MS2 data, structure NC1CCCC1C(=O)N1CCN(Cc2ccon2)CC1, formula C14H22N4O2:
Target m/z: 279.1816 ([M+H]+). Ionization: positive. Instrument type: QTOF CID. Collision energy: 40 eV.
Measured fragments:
mz: [99.092, 168.113, 84.081, 112.076, 67.055, 70.065, 69.070, 95.049]
ab: [100, 35, 13, 10, 7, 6, 6, 5]
ann: ["C5H11N2+", "C8H14N3O+", "C5H10N+", "C6H10NO+", "C5H7+", "C4H8N+", "C5H9+", "C6H7O+"]
